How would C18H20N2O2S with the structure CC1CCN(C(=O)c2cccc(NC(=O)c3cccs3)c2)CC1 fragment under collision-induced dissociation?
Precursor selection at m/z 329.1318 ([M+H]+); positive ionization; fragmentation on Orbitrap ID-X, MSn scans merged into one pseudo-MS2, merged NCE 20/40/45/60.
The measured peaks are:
mz: [82.995,110.990,113.038,114.046,115.054,140.049,141.057,144.044,169.052,170.060,172.021,173.029,201.024,202.032,230.027,329.134]
I: [149,1000,42,119,113,184,141,66,382,127,37,43,59,206,227,157]
